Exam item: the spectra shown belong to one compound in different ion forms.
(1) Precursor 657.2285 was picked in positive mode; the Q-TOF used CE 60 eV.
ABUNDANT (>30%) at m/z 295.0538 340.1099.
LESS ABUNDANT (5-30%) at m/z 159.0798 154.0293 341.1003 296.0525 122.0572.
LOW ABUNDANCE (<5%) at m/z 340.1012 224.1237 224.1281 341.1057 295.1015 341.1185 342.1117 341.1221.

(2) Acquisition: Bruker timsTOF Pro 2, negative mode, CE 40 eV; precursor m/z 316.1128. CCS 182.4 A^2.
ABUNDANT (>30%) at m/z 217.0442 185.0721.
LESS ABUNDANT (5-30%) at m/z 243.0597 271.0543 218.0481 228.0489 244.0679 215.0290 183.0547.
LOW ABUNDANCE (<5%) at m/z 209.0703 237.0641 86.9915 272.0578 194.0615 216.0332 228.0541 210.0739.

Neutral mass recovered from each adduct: 317.1196 from 657.2285 as [2M+Na]+; 317.1201 from 316.1128 as [M-H]-.
What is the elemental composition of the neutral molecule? C16H19N3O2S. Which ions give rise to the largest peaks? from the [2M+Na]+ precursor, 154.0293 C5H9NNaOS+; 122.0572 C5H9NNaO+. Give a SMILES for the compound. Cc1c(-c2ccccc2)[nH]c(SC(C)C(=O)N(C)C)nc1=O.
